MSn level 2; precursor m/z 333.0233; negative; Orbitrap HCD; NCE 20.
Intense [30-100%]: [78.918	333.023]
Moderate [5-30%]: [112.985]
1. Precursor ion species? [M-H]-
2. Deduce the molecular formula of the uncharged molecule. C15H15BrN2O2
3. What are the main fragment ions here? 78.918 Br-
4. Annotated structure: Cc1cc(C)c(C=NNC(=O)c2ccc(Br)o2)c(C)c1
